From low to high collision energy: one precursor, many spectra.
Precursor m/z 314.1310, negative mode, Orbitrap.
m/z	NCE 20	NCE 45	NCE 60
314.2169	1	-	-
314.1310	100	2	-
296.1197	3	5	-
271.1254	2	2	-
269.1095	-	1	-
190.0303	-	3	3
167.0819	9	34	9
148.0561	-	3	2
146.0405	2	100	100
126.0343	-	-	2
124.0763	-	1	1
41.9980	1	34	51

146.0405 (C9H5FN-) becomes the base peak at high energy, while 314.1310 (C17H17FN3O2-) holds that role at low energy.
adduct: [M-H]-
formula: C17H18FN3O2
smiles: NC(=O)C1(NC(=O)c2cnc3ccc(F)cc3c2)CCCCC1
